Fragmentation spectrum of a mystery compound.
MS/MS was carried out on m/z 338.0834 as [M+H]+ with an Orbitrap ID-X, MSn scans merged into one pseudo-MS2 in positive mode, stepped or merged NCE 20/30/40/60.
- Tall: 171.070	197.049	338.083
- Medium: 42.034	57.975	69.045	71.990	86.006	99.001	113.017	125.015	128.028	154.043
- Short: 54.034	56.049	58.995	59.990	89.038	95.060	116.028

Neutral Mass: 337.0764
Precursor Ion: C14H17ClN5OS+
Fragments: 197.049 C7H9N4OS+; 171.070 C6H11N4S+; 154.043 C6H8N3S+; 128.028 C4H6N3S+; 125.015 C7H6Cl+; 99.001 C3H3N2S+; 69.045 C3H5N2+; 42.034 C2H4N+
Diagnostic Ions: 125.015 = chlorobenzyl
Formula: C14H16ClN5OS
Rdbe: 9
Groups: urea; benzene ring; aryl chloride
Smiles: Cc1nnc(N2CC(NC(=O)NCc3ccc(Cl)cc3)C2)s1
